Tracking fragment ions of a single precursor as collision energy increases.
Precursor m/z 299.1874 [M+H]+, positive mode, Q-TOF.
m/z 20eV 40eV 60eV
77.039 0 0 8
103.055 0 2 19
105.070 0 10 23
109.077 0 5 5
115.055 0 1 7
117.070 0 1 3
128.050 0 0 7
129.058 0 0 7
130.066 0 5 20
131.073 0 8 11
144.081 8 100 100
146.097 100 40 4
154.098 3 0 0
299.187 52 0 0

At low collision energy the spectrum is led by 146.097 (C10H12N+); at high energy, 144.081 (C10H10N+) takes over.
1. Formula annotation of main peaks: 146.097 C10H12N+, 144.081 C10H10N+, 131.073 C9H9N+, 130.066 C9H8N+, 105.070 C8H9+, 103.055 C8H7+
2. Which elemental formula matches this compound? C17H22N4O
3. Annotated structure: Cc1n[nH]c(C)c1CC(=O)NC1CN(C)Cc2ccccc21
